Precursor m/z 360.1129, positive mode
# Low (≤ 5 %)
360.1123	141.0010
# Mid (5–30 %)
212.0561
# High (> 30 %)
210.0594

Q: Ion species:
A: [M+H]+
Q: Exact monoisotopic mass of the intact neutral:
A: 359.1052
Q: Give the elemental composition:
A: C16H17N5O3S
Q: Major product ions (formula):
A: 210.0594 C10H12NO2S+; 141.0010 C6H5O2S+
Q: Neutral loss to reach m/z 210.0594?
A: C6H6N4O
Q: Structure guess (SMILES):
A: c1ccc(S(=O)(=O)N2CCCC2c2nc(-c3cc(C)[nH]n3)no2)cc1
Q: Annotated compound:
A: 5-[(2R)-1-(benzenesulfonyl)pyrrolidin-2-yl]-3-(5-methyl-1H-pyrazol-3-yl)-1,2,4-oxadiazole
Q: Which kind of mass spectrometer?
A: Bruker timsTOF Pro 2
Q: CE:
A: 20 eV
Q: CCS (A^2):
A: 180.4
